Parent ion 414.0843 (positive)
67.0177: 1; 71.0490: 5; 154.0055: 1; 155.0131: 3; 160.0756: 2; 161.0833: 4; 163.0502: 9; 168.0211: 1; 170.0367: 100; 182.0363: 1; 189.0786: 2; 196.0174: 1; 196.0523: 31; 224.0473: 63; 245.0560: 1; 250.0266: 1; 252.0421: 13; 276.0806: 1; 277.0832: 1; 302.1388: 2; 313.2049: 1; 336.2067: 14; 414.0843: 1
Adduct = [M+H]+
Formula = C20H16ClN3O5
Precursor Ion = C20H17ClN3O5+
Fragments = 224.0473 C11H11ClNO2+; 196.0523 C10H11ClNO+; 170.0367 C8H9ClNO+
Smiles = COc1ccc(Cl)cc1N1CC(c2nc(-c3ccc4c(c3)OCO4)no2)CC1=O
Instrument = Orbitrap ID-X
Collision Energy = 30% (normalized)
